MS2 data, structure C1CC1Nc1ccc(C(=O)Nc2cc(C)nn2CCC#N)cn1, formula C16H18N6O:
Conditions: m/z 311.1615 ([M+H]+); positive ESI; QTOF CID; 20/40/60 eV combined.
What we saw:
78.034:10[C5H4N+] 106.065:10 118.053:14[C7H6N2+] 119.060:8[C7H7N2+] 121.040:5[C6H5N2O+] 124.051:6[C5H6N3O+] 132.066:4[C8H8N2+] 133.077:19[C8H9N2+] 134.071:18[C7H8N3+] 135.092:12[C8H11N2+] 161.071:100[C9H9N2O+] 201.077:4[C10H9N4O+] 240.124:5[C13H14N5+] 258.136:21[C13H16N5O+] 311.162:74[C16H19N6O+]
CCS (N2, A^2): 171.2
